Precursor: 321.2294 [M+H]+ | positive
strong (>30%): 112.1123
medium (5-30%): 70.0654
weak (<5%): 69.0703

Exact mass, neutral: 320.2212. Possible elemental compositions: C17H28N4O2 (+2.8 ppm), C17H36OS2 (+4.3 ppm), C12H29ClN8 (+5.5 ppm), C12H26F2N8 (-8.5 ppm); 12 CHNOPSFCl formulas within 10 ppm. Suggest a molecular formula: C17H28N4O2. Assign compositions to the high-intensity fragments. 112.1123 C7H14N+; 70.0654 C4H8N+. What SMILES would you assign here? CC1CCN(CC(=O)N2CC(CO)C(c3cnn(C)c3)C2)CC1. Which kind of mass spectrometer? Bruker timsTOF Pro 2. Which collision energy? 40 eV. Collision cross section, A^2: 186.0.
